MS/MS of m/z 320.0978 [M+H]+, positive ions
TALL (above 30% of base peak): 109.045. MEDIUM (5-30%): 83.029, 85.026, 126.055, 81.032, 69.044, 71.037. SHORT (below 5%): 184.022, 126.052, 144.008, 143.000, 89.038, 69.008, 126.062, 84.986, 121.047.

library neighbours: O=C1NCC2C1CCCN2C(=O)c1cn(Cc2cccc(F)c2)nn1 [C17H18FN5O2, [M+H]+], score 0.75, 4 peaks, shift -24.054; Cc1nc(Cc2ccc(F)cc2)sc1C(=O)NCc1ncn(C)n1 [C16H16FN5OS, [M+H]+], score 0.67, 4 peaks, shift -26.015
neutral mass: 319.0903
candidate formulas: C14H14FN5OS (+0.7 ppm), C12H19FN3O2PS (-4.5 ppm), C10H23Cl2N3O2S (+5.4 ppm), C11H18N3O6P (-8.8 ppm), C11H18FN5OS2 (-9.9 ppm); 56 CHNOPSFCl formulas within 10 ppm
formula: C14H14FN5OS
precursor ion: C14H15FN5OS+
rdbe: 10
groups: thioether; benzene ring; aryl fluoride
smiles: CCC(Sc1nnc2nc(O)c(C)nn12)c1ccc(F)cc1
instrument: Bruker timsTOF Pro 2
collision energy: 60 eV
ccs: 169.5
